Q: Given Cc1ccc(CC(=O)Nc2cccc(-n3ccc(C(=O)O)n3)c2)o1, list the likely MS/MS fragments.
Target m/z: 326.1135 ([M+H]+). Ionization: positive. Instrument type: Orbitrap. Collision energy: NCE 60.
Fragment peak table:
strong (>30%): 95.049
medium (5-30%): 43.018 67.054 131.060 142.053 186.066 212.046 230.056
